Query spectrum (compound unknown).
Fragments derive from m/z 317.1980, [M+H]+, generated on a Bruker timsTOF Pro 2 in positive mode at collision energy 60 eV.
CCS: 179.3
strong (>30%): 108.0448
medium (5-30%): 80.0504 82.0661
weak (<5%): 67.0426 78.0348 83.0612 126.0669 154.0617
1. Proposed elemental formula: C17H24N4O2
2. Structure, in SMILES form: Cc1c(NC(=O)c2cccn2C)c(=O)n(C2CCCCC2)n1C
